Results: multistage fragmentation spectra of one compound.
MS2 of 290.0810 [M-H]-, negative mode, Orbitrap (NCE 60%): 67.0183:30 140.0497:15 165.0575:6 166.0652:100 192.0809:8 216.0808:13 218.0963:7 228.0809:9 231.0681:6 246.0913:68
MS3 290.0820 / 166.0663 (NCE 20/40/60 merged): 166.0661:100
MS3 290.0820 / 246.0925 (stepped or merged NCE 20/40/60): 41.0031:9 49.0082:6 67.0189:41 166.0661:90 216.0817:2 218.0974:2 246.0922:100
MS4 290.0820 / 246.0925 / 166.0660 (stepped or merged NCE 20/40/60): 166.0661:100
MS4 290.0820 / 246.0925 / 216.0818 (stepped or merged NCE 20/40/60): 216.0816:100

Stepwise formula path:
C18H12NO3-, minus C6H4O3 gives C12H8N-
C18H12NO3-, minus CO2 gives C17H12NO-, minus C5H4O gives C12H8N-
C18H12NO3-, minus CO2 gives C17H12NO-, minus CH2O gives C16H10N-
Formula	C18H13NO3
Smiles	O=C(O)c1c2c(nc3ccccc13)C(=Cc1ccco1)CC2
